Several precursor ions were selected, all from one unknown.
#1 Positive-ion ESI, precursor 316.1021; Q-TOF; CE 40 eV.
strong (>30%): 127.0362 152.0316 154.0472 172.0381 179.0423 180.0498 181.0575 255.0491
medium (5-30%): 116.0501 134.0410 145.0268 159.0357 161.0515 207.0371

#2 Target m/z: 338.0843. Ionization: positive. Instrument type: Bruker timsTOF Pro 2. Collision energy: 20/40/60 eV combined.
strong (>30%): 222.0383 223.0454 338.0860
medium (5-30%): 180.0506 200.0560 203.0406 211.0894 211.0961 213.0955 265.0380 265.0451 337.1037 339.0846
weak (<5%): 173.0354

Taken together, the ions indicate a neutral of 315.0948 from 316.1021 as [M+H]+; 315.0951 from 338.0843 as [M+Na]+.
{"formula": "C12H12F3N5O2", "fragments": "from the [M+Na]+ precursor, 222.0383 C9H5N5NaO+", "smiles": "CCONC(=O)Nc1cn(-c2ccccc2C(F)(F)F)nn1", "name": "3-ethoxy-1-{1-[2-(trifluoromethyl)phenyl]-1H-1,2,3-triazol-4-yl}urea"}
